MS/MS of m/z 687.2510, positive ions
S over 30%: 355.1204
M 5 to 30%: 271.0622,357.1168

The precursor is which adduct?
[2M+Na]+
Q: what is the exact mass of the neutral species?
332.1307
Formula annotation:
C16H20N4O2S
Assigned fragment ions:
271.0622 C11H12N4NaOS+
Propose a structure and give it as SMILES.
Cn1c2ccccc2n2c(SCCOC3CCCCO3)nnc12
MS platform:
Bruker timsTOF Pro 2
Which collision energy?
20/40/60 eV combined
Collision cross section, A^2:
247.9
